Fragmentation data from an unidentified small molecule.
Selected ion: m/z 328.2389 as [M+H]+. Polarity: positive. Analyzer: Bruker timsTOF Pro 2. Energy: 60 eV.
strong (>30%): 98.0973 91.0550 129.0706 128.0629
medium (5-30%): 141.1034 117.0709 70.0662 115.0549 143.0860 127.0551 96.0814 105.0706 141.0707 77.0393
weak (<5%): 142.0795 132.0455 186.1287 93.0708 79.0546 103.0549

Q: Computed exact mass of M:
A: 327.2311
Q: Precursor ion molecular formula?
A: C20H30N3O+
Q: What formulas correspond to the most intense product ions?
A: 141.1034 C7H13N2O+; 129.0706 C10H9+; 128.0629 C10H8+; 117.0709 C9H9+; 115.0549 C9H7+; 98.0973 C6H12N+; 91.0550 C7H7+; 70.0662 C4H8N+
Q: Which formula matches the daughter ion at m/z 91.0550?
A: C7H7+
Q: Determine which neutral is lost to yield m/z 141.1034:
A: C13H17N
Q: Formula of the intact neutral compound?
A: C20H29N3O
Q: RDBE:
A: 8
Q: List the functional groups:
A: tertiary amine; urea; benzene ring; piperidine; pyrrolidine
Q: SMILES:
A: CN1CCCC(NC(=O)N2C3CCC2CC(c2ccccc2)C3)C1
